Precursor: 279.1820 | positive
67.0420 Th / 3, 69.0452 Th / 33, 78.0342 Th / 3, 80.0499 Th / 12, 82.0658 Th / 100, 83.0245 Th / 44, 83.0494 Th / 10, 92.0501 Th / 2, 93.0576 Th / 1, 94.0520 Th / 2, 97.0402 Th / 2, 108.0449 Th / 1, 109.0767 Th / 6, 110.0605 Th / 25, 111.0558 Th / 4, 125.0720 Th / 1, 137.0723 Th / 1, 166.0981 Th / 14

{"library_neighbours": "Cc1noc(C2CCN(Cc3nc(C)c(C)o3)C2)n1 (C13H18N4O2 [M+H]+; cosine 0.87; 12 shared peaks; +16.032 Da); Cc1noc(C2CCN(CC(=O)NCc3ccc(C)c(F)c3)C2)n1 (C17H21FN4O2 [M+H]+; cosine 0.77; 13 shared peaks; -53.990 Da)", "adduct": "[M+H]+", "neutral_mass": "278.1743", "formula": "C14H22N4O2", "precursor_ion": "C14H23N4O2+", "smiles": "Cc1noc(C2CCN(CC(=O)N(C)CC3CC3)C2)n1", "name": "N-(cyclopropylmethyl)-N-methyl-2-[3-(3-methyl-1,2,4-oxadiazol-5-yl)pyrrolidin-1-yl]acetamide", "instrument": "Bruker timsTOF Pro 2", "collision_energy": "60 eV", "ccs": "169.6"}
